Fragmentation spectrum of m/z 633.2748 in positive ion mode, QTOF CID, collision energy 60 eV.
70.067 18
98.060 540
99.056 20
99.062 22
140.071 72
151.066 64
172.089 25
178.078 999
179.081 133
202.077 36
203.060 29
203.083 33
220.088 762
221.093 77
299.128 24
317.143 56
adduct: [2M+H]+
neutral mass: 316.1336
formula: C16H17FN4O2
smiles: O=C(CC1CCCC(=O)N1)Nc1cnn(-c2ccccc2F)c1
